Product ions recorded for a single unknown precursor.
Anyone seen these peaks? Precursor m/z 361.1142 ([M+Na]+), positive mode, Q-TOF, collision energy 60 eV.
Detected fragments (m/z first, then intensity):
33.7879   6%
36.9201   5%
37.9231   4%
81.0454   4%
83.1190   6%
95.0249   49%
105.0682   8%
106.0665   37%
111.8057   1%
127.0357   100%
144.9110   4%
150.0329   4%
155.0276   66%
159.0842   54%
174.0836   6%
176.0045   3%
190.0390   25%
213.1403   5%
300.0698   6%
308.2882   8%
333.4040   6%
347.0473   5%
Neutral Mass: 338.1242
Formula: C17H17F3N2O2
Groups: amide; benzene ring; trifluoromethyl
Smiles: Cc1cc(C(=O)NC2CCCC2c2ccccc2C(F)(F)F)on1
Name: 3-methyl-N-{2-[2-(trifluoromethyl)phenyl]cyclopentyl}-1,2-oxazole-5-carboxamide
